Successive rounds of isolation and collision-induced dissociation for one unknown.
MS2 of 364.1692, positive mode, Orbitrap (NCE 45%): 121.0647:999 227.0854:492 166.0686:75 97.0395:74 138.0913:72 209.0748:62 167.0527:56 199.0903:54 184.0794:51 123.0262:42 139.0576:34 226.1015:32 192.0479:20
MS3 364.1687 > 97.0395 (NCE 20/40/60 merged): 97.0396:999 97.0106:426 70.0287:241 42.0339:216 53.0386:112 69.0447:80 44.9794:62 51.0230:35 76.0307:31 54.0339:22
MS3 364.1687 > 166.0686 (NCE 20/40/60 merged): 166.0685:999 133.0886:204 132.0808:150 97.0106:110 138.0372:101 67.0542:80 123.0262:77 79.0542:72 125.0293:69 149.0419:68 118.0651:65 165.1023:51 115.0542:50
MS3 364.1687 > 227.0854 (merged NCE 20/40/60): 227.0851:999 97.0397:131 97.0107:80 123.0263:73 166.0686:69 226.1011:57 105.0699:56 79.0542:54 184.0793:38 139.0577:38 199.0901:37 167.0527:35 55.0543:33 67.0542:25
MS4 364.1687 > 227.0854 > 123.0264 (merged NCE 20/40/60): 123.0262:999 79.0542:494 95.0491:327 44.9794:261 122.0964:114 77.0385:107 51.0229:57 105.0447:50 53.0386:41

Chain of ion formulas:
C18H26N3O3S+ -(C14H21NO2S)-> C4H5N2O+
C18H26N3O3S+ -(C9H14N2O3)-> C9H12NS+
Q: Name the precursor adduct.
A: [M+H]+
Q: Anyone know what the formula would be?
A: C18H25N3O3S
Q: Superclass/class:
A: Organoheterocyclic compounds / Biotin and derivatives
Q: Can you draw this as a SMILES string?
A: C1SC(CCCCC(=O)NCCc2ccc(O)cc2)C2NC(=O)NC12
Q: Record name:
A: Biotinyl tyramide
